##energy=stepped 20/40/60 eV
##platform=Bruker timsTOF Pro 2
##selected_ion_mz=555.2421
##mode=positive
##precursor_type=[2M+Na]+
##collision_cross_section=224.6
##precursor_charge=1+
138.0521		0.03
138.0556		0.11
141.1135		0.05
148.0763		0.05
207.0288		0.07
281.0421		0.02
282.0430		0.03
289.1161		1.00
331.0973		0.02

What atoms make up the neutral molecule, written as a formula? C13H18N2O4. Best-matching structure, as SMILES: CCN(CC(=O)O)CC(=O)Nc1cccc(OC)c1.
